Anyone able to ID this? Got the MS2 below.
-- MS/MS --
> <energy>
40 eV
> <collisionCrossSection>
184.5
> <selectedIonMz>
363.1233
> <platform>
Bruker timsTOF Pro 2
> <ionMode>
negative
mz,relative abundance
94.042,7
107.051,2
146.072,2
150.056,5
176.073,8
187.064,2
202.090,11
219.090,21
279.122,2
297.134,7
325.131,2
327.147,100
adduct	[M+Cl]-
neutral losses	ClH (hydrogen chloride) to 327.147
formula	C17H20N4O3
smiles	O=C(NC1CCOCC1Nc1ccncn1)c1cccc(CO)c1
